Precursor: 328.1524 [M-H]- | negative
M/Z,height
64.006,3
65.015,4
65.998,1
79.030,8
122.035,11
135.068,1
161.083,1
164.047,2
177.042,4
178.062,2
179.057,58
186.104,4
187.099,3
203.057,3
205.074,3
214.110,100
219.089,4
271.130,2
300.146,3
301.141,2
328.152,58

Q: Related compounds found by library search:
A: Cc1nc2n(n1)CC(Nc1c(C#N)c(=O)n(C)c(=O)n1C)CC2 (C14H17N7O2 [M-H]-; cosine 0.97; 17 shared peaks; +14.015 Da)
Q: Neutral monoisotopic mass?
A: 329.1600
Q: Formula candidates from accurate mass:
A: C15H19N7O2 (-1.1 ppm), C14H29ClFNO2S (+1.6 ppm), C17H28ClNOS (+5.1 ppm), C8H24FN9S2 (+5.1 ppm); 37 CHNOPSFCl formulas within 10 ppm
Q: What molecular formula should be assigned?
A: C15H19N7O2
Q: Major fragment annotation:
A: 219.089 C10H11N4O2-; 203.057 C9H7N4O2-; 187.099 C10H11N4-; 179.057 C7H7N4O2-; 177.042 C7H5N4O2-; 122.035 C5H4N3O-; 79.030 C4H3N2-; 65.015 C3HN2-
Q: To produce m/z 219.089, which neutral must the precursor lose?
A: C5H7N3
Q: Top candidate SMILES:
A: CCc1nc2n(n1)CC(Nc1c(C#N)c(=O)n(C)c(=O)n1C)CC2
Q: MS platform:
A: Bruker timsTOF Pro 2
Q: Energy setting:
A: 40 eV
Q: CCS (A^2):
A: 181.0
